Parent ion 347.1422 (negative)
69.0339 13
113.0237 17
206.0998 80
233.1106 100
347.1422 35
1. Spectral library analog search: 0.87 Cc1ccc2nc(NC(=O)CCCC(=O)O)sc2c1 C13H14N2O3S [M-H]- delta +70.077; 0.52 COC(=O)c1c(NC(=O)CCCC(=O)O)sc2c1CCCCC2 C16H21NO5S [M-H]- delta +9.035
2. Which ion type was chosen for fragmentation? [M-H]-
3. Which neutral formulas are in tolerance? C13H25ClN6OS (-1.2 ppm), C17H26ClFO4 (-2.6 ppm), C10H20N8O6 (-3.2 ppm), C18H24N2O3S (-3.7 ppm), C10H25FN4O6S (+4.6 ppm); 34 CHNOPSFCl formulas within 5 ppm
4. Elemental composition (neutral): C18H24N2O3S
5. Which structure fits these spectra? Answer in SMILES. CC(C)(C)C1CCc2c(sc(NC(=O)CCCC(=O)O)c2C#N)C1
6. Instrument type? Orbitrap ID-X
7. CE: NCE 30
